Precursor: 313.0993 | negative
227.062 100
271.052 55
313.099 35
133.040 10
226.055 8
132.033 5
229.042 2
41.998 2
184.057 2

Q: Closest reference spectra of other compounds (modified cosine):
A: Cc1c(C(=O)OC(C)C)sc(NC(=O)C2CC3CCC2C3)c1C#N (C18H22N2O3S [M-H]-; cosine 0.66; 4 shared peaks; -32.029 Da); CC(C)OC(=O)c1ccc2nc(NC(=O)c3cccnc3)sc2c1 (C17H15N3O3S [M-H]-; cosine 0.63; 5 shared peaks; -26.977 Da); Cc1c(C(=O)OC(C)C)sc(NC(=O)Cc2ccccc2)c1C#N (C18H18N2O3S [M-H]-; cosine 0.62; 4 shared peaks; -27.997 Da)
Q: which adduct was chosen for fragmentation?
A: [M-H]-
Q: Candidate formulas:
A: C17H15FN2O3 (-0.3 ppm), C11H23ClN2O4S (-0.4 ppm), C10H21ClFN4O2P (-2.8 ppm), C13H24Cl2O4 (+4.5 ppm); 27 CHNOPSFCl formulas within 5 ppm
Q: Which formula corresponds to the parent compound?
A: C17H15FN2O3
Q: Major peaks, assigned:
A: 227.062 C13H8FN2O-; 226.055 C13H7FN2O-; 133.040 C7H5N2O-
Q: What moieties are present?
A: ester, benzene ring, imidazole, aryl fluoride
Q: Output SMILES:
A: CC(C)OC(=O)c1ccc2c(c1)[nH]c(=O)n2-c1ccc(F)cc1
Q: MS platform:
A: Orbitrap ID-X
Q: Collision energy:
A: merged NCE 20/45/60
